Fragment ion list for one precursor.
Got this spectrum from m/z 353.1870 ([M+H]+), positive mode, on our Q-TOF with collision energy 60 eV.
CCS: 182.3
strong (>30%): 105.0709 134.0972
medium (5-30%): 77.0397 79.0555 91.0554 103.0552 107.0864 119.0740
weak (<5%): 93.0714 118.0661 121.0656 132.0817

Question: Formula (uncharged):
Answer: C21H24N2O3
Question: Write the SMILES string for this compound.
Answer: Cc1cccc(N2CC(C(=O)NCCc3cccc(O)c3)CC2=O)c1C
